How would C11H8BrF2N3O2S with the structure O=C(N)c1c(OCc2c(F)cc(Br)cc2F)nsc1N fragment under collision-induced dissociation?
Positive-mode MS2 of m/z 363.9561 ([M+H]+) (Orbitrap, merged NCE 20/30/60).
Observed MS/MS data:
Peak m/z = 126.0273,129.0115,129.9956,142.9909,158.0172,204.9459,320.9504,346.9299
Height = 0.09,0.06,0.02,0.02,0.03,1.00,0.09,0.03
label = C7H4F2+,C4H5N2OS+,-,C4H3N2O2S+,-,C7H4BrF2+,C10H8BrF2N2OS+,C11H6BrF2N2O2S+
